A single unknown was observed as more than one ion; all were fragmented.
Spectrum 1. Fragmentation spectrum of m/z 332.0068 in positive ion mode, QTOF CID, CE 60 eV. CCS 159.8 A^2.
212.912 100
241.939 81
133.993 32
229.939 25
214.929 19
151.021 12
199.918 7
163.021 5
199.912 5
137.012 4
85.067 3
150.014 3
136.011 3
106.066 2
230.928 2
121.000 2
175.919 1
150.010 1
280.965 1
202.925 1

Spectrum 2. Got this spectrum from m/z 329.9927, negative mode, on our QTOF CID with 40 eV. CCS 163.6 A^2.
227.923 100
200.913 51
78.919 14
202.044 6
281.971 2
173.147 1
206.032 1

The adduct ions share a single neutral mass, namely 330.9995 from 332.0068 as [M+H]+, 331.0000 from 329.9927 as [M-H]-.
Question: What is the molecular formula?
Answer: C11H14BrN3O2S
Question: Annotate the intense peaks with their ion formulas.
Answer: from the [M+H]+ precursor, 241.939 C7H5BrN3S+, 229.939 C6H5BrN3S+, 214.929 C6H4BrN2S+, 212.912 C6H2BrN2S+, 133.993 C6H2N2S+
Question: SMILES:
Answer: CC(CO)(CO)CNc1ncc2scc(Br)c2n1
